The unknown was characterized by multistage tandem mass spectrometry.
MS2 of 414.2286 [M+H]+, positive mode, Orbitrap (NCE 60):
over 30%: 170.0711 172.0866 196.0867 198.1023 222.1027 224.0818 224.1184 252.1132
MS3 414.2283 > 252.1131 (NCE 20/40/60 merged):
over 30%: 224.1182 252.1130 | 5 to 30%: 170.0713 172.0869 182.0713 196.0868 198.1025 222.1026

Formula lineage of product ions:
C25H28N5O+ -(C10H14N2)-> C15H14N3O+
State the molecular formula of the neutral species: C25H27N5O
Structure, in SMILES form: O=C(c1cccc(-c2nccnc2N2CCCC2)c1)N1CCN(c2ccccc2)CC1
What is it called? 2-[3-(4-PHENYLPIPERAZINE-1-CARBONYL)PHENYL]-3-(PYRROLIDIN-1-YL)PYRAZINE
